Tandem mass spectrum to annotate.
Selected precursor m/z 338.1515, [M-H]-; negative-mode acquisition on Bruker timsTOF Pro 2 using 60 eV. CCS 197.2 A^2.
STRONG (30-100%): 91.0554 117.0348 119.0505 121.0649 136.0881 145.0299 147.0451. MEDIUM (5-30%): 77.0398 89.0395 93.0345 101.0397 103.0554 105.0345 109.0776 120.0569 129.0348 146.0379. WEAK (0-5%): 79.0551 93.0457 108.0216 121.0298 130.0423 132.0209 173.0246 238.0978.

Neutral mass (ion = [M-H]-): 338.1515 + 1.0073 = 339.1588 Da.
Entry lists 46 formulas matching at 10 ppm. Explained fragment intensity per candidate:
C12H21N9OS -0.6 ppm, 100%
C19H21N3O3 +1.4 ppm, 100%
C16H22FN3O4 -1.9 ppm, 100%
C17H26NO4P -3.4 ppm, 100%
C14H22ClN7O +4.0 ppm, 100%
Candidate C19H21N3O3 preferred (+1.4 ppm, RDBE 11); candidates such as C12H21N9OS achieve the same coverage only with more heteroatom kinds.
Product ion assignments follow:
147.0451 C9H7O2-, loss of C10H13N3O
136.0881 C7H10N3-, loss of C12H10O3
121.0649 C8H9O-, loss of C11H11N3O2
117.0348 C8H5O-, loss of C11H15N3O2
91.0554 C7H7-, loss of C12H13N3O3
Give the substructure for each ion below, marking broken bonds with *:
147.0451 *C(*)c1ccc2c(c1)OCCO2
136.0881 *Nc1cnc(C(C)C)nc1
Final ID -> CC(C)c1ncc(NC(=O)C2CC2c2ccc3c(c2)OCCO3)cn1 | C19H21N3O3
